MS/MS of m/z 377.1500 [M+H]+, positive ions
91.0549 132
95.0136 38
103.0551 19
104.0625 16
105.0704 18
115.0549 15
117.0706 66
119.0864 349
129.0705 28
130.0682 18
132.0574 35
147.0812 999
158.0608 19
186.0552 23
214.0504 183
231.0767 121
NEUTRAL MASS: 376.1423
FORMULA: C22H20N2O4
DIAGNOSTIC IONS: 91.0549 = benzyl/tropylium
SMILES: Cc1cccc2c1OCCC2NC(=O)c1cccc(NC(=O)c2ccco2)c1
NAME: N-(3-{[(4S)-8-methyl-3,4-dihydro-2H-1-benzopyran-4-yl]carbamoyl}phenyl)furan-2-carboxamide
INSTRUMENT: Bruker timsTOF Pro 2
COLLISION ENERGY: stepped 20/40/60 eV
CCS: 196.8
